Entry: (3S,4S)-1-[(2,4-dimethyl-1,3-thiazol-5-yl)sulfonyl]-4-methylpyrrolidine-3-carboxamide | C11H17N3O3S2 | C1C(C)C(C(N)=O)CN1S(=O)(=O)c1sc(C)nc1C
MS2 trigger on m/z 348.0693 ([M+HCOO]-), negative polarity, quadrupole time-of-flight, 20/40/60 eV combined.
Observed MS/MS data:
Dominant: [127.0871	302.0641]
Intermediate: [70.9952	112.0223	175.9849	191.0498	238.1016	259.0575]
Collision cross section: 170.5
